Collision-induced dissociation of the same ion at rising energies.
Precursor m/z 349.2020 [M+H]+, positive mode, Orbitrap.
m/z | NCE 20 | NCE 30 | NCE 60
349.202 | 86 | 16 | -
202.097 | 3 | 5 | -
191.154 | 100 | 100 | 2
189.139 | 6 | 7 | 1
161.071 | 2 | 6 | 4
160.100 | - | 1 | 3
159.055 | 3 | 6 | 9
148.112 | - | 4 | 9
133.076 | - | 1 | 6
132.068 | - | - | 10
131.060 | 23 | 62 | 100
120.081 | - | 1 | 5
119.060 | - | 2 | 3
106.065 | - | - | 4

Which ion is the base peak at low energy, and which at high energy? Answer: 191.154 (C12H19N2+) and 131.060 (C8H7N2+), respectively.
- Major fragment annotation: 191.154 C12H19N2+, 132.068 C8H8N2+, 131.060 C8H7N2+
- What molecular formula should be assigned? C21H24N4O
- SMILES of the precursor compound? CCC1CN(c2ccccc2)CCN1C(=O)Cc1c[nH]c2ncccc12
